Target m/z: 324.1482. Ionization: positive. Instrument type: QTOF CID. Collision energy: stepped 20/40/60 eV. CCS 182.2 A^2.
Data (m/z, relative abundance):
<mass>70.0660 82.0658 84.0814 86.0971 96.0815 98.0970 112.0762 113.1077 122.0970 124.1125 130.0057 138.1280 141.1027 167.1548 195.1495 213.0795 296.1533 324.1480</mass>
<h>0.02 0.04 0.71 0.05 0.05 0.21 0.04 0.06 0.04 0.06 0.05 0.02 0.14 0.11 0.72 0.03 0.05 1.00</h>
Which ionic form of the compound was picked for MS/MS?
[M+H]+
Neutral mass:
323.1401
Formula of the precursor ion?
C16H23ClN3O2+
Major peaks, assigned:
195.1495 C11H19N2O+; 98.0970 C6H12N+; 84.0814 C5H10N+
Neutral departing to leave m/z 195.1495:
C5H4ClNO
What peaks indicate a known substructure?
84.0814 = tetrahydropyridinium (piperidine type)
Chemical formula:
C16H22ClN3O2
What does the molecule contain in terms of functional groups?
lactam, tertiary amine, pyridine, piperidine, aryl chloride
Give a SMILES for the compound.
C1CC(Oc2cncc(Cl)c2)CCN1C1CCCCNC1=O
